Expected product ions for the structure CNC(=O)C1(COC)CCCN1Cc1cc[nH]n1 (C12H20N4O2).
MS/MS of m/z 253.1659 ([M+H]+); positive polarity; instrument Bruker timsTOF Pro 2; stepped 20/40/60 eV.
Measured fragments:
81.045 435
82.065 65
84.081 36
98.060 231
110.061 24
113.084 136
114.092 200
121.076 63
141.102 23
162.103 126
164.118 36
173.130 21
190.098 40
194.129 999
221.140 107
253.166 134
